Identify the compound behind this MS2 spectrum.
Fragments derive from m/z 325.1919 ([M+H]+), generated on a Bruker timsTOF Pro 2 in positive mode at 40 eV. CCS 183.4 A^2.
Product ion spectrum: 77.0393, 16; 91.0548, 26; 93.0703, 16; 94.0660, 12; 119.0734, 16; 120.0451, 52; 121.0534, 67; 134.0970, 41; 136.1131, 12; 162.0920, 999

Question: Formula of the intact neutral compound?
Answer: C20H24N2O2
Question: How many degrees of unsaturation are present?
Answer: 10
Question: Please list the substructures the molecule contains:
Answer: amide; methoxy; benzene ring
Question: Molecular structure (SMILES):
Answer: COc1cccc(C2(NC(=O)c3cc(C)n(C4CC4)c3C)CC2)c1
